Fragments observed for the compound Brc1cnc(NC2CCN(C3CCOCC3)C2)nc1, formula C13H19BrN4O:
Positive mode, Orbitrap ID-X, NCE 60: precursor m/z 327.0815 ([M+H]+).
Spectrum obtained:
     peak_mz    intensity   assignment
     43.0177          247       C2H3O+
     55.0539          411        C4H7+
     57.0696          209        C4H9+
     67.0538          511        C5H7+
     68.0491          171       C4H6N+
     70.0648          999       C4H8N+
     82.0647          872       C5H8N+
     84.0804          176      C5H10N+
    110.0960          421      C7H12N+
    187.9816           97    C5H7BrN3+
    197.9657          111    C6H5BrN3+
    199.9814          135    C6H7BrN3+
